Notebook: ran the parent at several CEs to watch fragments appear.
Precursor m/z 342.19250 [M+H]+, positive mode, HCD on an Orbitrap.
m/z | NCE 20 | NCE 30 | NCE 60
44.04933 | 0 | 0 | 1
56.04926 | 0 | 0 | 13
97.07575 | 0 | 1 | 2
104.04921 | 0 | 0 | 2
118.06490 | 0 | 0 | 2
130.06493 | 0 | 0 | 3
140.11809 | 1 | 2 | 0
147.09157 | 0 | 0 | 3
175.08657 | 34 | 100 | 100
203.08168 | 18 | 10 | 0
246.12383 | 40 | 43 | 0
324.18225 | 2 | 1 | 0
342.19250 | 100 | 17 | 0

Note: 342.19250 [C18H24N5O2+] is the top peak at low CE, replaced by 175.08657 [C10H11N2O+] once the energy is high.
Determine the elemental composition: C18H23N5O2
Putative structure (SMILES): Cc1cc(C)n(CCNC(=O)CN2CCN(c3ccccc3)C2=O)n1
